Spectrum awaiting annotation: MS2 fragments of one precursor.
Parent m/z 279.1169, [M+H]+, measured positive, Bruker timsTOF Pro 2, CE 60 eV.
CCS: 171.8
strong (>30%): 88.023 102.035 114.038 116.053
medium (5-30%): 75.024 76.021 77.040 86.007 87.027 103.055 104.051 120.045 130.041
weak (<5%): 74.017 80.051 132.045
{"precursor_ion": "C14H19N2O2S+", "diagnostic_ions": "77.040 = phenyl", "formula": "C14H18N2O2S", "groups": "alcohol; tertiary amine; nitrile; thioether; benzene ring", "smiles": "N#Cc1ccc(OCC(O)CN2CCSCC2)cc1"}
